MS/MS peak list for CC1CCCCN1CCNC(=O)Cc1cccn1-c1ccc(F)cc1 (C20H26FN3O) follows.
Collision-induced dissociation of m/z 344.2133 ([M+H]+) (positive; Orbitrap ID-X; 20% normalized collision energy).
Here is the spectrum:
strong (>30%): 344.2132 [C20H27FN3O+]
medium (5-30%): 100.1116 [C6H14N+] 245.1084 [C14H14FN2O+]
weak (<5%): 174.0715 [C11H9FN+]
